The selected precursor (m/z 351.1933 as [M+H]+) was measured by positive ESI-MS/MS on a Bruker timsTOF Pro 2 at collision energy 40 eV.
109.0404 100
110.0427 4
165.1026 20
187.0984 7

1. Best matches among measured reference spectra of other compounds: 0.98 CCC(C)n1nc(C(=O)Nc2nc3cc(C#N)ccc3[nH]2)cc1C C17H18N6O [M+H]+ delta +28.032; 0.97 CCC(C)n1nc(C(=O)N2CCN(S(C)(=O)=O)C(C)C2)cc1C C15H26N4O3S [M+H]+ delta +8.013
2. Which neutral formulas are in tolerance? C17H31ClO5 (+0.1 ppm), C19H22N6O (+1.5 ppm), C17H27N4O2P (-3.3 ppm); 43 CHNOPSFCl formulas within 10 ppm
3. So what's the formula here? C19H22N6O
4. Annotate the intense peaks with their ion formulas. 187.0984 C10H11N4+; 165.1026 C9H13N2O+; 109.0404 C5H5N2O+
5. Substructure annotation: amide; nitrile; benzene ring; imidazole; pyrazole
6. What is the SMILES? CCC(C)n1nc(C(=O)Nc2nc3cc(C#N)ccc3n2CC)cc1C
